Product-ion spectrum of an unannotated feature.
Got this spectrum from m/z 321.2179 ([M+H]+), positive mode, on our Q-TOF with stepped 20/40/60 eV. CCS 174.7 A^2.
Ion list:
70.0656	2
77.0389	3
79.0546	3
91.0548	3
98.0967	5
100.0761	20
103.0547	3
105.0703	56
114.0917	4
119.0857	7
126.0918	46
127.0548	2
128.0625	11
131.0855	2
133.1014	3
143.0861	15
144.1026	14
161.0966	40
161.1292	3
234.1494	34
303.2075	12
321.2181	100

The [M+H]+ assignment implies a neutral mass of 321.2179 - 1.0073 = 320.2106 Da.
Searched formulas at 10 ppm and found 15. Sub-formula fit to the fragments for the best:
C18H28N2O3 +2.0 ppm, 99%
C13H29ClN6O +4.6 ppm, 43%
C12H29N6O2P +5.2 ppm, 50%
C16H25FN6 -5.8 ppm, 40%
C11H25FN8O2 +6.8 ppm, 49%
C18H28N2O3 accounts for the largest share of fragment intensity and is selected (+2.0 ppm, RDBE 6).
Given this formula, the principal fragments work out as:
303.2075 C18H27N2O2+, loss of water (H2O)
234.1494 C14H20NO2+, loss of morpholine (C4H9NO)
161.0966 C11H13O+, loss of C7H16N2O2
144.1026 C7H14NO2+, loss of C11H15NO
143.0861 C11H11+, loss of C7H18N2O3
128.0625 C10H8+, loss of C8H21N2O3
126.0918 C7H12NO+, loss of C11H17NO2
105.0703 C8H9+, loss of C10H20N2O3
100.0761 C5H10NO+, loss of C13H19NO2; methylene-morpholinium
These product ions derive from Cc1ccc(CCCC(=O)NCC(O)CN2CCOCC2)cc1, molecular formula C18H28N2O3.
